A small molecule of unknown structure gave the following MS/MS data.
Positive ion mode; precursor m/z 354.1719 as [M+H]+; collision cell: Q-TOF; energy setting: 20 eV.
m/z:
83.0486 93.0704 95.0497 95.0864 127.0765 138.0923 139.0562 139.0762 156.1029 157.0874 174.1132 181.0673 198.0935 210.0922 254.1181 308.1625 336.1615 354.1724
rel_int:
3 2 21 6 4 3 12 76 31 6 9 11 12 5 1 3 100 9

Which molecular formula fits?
C18H24FNO5
Moieties:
carboxylic acid, amide, methoxy, benzene ring, aryl fluoride
Best-matching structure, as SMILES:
c1cc(OC)c(F)cc1CCC(=O)NCC(C(=O)O)C1CCOCC1
